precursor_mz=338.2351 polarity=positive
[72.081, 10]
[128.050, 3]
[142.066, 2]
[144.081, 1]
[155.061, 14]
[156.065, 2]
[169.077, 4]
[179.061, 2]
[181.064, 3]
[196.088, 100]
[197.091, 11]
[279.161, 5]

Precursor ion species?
[M+H]+
What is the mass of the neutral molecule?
337.2266
Suggest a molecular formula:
C20H27N5
Canonical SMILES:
c1ccccc1-n1nc(C)c(C#N)c1CN1CCC(CN(C)CC)C1
Instrument:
Bruker timsTOF Pro 2
Energy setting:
40 eV
CCS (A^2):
184.9
